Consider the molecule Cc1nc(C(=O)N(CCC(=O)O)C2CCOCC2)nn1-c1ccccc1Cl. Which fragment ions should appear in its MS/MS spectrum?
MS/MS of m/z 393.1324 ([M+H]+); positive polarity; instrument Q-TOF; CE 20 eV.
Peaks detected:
major, > 30 % at m/z 309.076 [C13H14ClN4O3+] 393.133 [C18H22ClN4O4+].
moderate, 5–30 % at m/z 237.055 249.055 291.065 375.122 [C18H20ClN4O3+].
minor, ≤ 5 % at m/z 321.076 [C14H14ClN4O3+] 321.112 [C15H18ClN4O2+].
